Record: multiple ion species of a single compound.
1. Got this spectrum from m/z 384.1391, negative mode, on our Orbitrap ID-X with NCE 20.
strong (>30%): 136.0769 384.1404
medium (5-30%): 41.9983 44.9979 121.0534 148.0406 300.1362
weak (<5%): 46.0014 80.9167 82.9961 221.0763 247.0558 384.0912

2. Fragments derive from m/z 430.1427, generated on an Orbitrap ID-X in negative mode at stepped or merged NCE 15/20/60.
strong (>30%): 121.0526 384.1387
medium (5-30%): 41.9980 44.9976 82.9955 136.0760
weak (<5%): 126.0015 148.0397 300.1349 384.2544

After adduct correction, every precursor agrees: 385.1464 from 384.1391 as [M-H]-; 385.1445 from 430.1427 as [M+HCOO]-.
1. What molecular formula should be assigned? C20H23N3O3S
2. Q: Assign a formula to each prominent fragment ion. from the [M+HCOO]- precursor, 136.0760 C8H10NO-, 121.0526 C7H7NO-, 82.9955 C4H3S-, 41.9980 CNO-
3. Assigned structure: COc1ccc(C)cc1NC(=O)N1CC2CC(NC(=O)c3cccs3)C1C2
